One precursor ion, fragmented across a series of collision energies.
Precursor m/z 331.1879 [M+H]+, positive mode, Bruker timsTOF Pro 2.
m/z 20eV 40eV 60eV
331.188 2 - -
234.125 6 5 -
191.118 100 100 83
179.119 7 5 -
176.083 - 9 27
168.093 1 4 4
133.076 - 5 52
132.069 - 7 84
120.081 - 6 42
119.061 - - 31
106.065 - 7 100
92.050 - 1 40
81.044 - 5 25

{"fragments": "191.118 C11H15N2O+; 176.083 C9H10N3O+; 133.076 C8H9N2+; 132.069 C8H8N2+; 119.061 C7H7N2+; 92.050 C6H6N+; 81.044 C4H5N2+", "formula": "C16H22N6O2", "smiles": "CC1CN(c2ccc(CNC(=O)NCc3cc[nH]n3)cn2)CCO1"}
